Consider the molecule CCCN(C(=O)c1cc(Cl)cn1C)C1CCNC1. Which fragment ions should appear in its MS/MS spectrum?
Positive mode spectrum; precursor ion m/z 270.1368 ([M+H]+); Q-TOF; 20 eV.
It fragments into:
127.0874 <17> (C6H11N2O+); 141.1028 <2> (C7H13N2O+); 142.0061 <100> (C6H5ClNO+); 155.1184 <32> (C8H15N2O+); 211.0638 <4> (C10H12ClN2O+); 242.1062 <7> (C11H17ClN3O+); 270.1375 <87> (C13H21ClN3O+)
